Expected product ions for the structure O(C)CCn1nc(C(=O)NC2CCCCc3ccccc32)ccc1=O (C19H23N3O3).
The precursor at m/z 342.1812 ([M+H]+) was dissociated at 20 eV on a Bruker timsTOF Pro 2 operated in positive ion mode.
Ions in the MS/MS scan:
117.070 2
145.102 100
166.061 35
181.062 2
198.088 31
310.157 14
342.183 8
